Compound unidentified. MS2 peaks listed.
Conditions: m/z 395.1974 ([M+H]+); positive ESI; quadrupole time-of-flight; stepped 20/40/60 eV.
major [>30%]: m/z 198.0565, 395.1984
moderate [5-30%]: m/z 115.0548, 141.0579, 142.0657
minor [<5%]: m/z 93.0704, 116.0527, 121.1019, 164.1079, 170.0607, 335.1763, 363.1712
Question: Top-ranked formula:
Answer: C23H26N2O4
Question: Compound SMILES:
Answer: COC(=O)C1CCC2CN(C(=O)c3ccc(Oc4cccnc4)cc3)CCC2C1
